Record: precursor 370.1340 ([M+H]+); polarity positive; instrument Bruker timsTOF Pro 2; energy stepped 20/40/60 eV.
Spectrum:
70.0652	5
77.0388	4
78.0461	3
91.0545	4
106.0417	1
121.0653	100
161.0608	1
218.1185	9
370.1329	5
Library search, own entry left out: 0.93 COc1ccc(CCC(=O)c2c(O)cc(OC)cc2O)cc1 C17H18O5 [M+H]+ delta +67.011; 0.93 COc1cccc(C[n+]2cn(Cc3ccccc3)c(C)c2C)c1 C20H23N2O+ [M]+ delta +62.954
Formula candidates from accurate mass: C12H24ClF4N3OS (+0.7 ppm), C18H19N5O2S (+2.1 ppm), C15H17F6N3O (-2.3 ppm), C9H22F3N5O5S (-7.2 ppm); 94 CHNOPSFCl formulas within 10 ppm
Give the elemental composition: C18H19N5O2S
Which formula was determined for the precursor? C18H20N5O2S+
Can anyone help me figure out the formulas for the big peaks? 218.1185 C13H16NO2+; 121.0653 C8H9O+; 91.0545 C7H7+; 77.0388 C6H5+; 70.0652 C4H8N+
DBE: 12
Resolved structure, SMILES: COc1ccc(CN(C(=O)Cn2nnc(-c3cccs3)n2)C2CC2)cc1
